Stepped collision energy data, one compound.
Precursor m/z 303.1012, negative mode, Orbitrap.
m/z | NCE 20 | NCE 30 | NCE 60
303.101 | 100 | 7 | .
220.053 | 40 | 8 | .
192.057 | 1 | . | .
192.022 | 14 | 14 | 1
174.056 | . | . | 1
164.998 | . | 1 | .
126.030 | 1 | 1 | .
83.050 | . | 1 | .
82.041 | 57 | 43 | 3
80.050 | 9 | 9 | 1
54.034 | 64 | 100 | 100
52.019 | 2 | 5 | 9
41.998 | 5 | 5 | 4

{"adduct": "[M-H]-", "formula": "C15H17ClN4O", "smiles": "Cn1nncc1C(=O)NC(c1ccc(Cl)cc1)C1CCC1"}
